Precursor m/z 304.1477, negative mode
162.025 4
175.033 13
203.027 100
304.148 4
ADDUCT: [M-H]-
CANDIDATE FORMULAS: C11H23F4N3S (+0.3 ppm), C18H24ClNO (+1.1 ppm), C15H25ClFNO2 (-2.6 ppm), C16H20FN3O2 (+3.3 ppm), C16H23N3OS (-4.0 ppm); 12 CHNOPSFCl formulas within 5 ppm
FORMULA: C16H23N3OS
FRAGMENTS: 203.027 C10H7N2OS-; 175.033 C9H7N2S-; 162.025 C8H6N2S-
SMILES: Cc1ccc2nc(SCC(=O)N(C(C)C)C(C)C)[nH]c2c1
INSTRUMENT: Orbitrap ID-X
COLLISION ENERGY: NCE 30%
